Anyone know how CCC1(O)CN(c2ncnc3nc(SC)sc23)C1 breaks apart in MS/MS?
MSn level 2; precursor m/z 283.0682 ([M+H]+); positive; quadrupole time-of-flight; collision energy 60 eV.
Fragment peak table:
[83.9901,4] / [109.9937,3] / [111.0013,6] / [125.0045,4] / [135.9969,20] / [137.0042,7] / [138.0125,2] / [163.0078,6] / [168.9767,11] / [184.0003,4] / [194.9800,100] / [196.9799,13] / [211.0111,12]
Collision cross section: 161.1
